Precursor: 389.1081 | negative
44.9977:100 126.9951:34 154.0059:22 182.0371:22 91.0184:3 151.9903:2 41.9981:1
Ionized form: [M+HCOO]-
Neutral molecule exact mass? 344.1103
What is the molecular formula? C16H19ClF2N2O2
Major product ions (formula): 182.0371 C9H9ClNO-; 154.0059 C7H5ClNO-; 91.0184 C6H3O-
Moieties: urea; benzene ring; aryl chloride
Proposed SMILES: C1(NC(=O)NC2CCOc3c(Cl)cccc32)CCC(F)(F)CC1
Which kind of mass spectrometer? Orbitrap ID-X
Collision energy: 60% (normalized)
